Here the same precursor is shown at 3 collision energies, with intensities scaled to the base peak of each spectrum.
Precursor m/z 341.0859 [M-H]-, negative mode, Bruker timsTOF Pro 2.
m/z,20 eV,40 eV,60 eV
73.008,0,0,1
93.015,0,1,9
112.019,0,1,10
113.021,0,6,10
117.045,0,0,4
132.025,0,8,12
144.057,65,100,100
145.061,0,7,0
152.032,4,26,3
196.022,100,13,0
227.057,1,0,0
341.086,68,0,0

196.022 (C9H4F2NO2-) is most intense at low collision energy but is overtaken by 144.057 (C8H6N3-) at high collision energy.
- Fragmentation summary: 196.022 C9H4F2NO2-, 152.032 C8H4F2N-, 144.057 C8H6N3-, 132.025 C8H3FN-, 112.019 C8H2N-
- Anyone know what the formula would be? C17H12F2N4O2
- Enter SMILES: O=C(CNC(=O)c1cc(F)cc(F)c1)Nc1ccc2nccnc2c1
- Any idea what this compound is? 2-[(3,5-difluorophenyl)formamido]-N-(quinoxalin-6-yl)acetamide
